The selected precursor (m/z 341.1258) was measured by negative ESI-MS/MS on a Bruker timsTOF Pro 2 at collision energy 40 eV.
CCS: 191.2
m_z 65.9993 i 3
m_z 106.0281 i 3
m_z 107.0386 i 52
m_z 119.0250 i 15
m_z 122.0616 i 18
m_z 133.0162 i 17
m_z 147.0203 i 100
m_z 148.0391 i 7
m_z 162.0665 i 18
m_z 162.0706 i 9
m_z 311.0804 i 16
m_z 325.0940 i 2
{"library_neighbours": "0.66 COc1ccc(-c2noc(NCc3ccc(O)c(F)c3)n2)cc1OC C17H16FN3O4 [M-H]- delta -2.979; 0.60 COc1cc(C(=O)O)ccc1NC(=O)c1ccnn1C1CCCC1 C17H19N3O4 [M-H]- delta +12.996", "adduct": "[M-H]-", "formula": "C17H18N4O4", "rdbe": "11", "smiles": "COc1cc(CNc2nc(-c3ccc(OC)c(OC)c3)no2)ccn1", "name": "3-(3,4-dimethoxyphenyl)-N-[(2-methoxypyridin-4-yl)methyl]-1,2,4-oxadiazol-5-amine"}
